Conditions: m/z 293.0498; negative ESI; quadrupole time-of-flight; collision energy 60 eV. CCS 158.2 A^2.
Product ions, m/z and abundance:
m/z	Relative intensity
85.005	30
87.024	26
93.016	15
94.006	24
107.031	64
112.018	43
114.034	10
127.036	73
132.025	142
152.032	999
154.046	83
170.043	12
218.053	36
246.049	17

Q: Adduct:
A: [M-H]-
Q: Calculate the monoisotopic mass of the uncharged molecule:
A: 294.0564
Q: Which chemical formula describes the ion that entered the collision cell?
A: C12H7F2N4O3-
Q: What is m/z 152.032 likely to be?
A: C8H4F2N-
Q: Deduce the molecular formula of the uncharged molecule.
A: C12H8F2N4O3
Q: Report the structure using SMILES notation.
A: O=C(c1n[nH]cc1[N+](=O)[O-])N1CCc2c(F)cc(F)cc21
